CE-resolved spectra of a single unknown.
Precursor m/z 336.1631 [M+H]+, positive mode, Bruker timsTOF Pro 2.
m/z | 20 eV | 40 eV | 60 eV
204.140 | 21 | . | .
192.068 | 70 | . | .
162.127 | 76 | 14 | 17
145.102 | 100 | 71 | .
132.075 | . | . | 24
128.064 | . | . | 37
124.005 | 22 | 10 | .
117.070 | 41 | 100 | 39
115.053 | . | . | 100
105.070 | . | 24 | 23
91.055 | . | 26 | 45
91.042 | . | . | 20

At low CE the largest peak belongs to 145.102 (C11H13+); by high CE, 115.053 (C9H7+) is largest.
Question: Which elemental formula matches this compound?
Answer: C18H25NO3S
Question: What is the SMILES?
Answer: Cc1ccccc1C1(CNC(=O)CS(=O)(=O)C2CCCC2)CC1
